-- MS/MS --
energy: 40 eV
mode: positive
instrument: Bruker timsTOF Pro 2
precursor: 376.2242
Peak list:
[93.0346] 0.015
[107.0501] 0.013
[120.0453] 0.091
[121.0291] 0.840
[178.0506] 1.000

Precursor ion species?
[M+H]+
Which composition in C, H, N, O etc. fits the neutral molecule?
C20H29N3O4
Proposed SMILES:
NC(=O)COc1ccc(C(=O)N2CCC(CCN3CCOCC3)CC2)cc1
